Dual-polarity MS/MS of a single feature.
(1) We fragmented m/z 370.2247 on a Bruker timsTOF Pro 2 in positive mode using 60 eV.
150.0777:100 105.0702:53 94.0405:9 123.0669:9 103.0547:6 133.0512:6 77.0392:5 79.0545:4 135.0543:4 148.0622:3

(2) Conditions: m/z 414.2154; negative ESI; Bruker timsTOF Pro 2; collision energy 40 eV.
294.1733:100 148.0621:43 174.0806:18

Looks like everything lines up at 369.2174 from 370.2247 as [M+H]+; 369.2172 from 414.2154 as [M+HCOO]- neutral.
{"formula": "C20H27N5O2", "fragments": "from the [M+H]+ precursor, 150.0777 C6H8N5+; 133.0512 C6H5N4+; 105.0702 C8H9+; 103.0547 C8H7+; 77.0392 C6H5+", "smiles": "CCC(Cc1ccc(C)cc1)N(C)c1ncnc2c1ncn2C(CO)CO"}
